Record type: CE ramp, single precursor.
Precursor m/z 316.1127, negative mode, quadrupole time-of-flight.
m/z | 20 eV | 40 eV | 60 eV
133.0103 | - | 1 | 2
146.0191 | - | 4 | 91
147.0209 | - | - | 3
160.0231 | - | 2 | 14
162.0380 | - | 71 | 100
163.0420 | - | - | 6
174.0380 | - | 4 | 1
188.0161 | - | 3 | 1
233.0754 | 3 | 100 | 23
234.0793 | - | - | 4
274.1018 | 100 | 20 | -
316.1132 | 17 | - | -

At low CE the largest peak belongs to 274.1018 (C14H16N3OS-); by high CE, 162.0380 (C9H8NS-) is largest.
1. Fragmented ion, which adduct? [M-H]-
2. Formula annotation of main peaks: 274.1018 C14H16N3OS-; 233.0754 C12H13N2OS-; 162.0380 C9H8NS-; 160.0231 C9H6NS-
3. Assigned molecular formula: C16H19N3O2S
4. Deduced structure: CC(=O)N(C)CC(=O)NCc1cccc(-c2csc(C)n2)c1
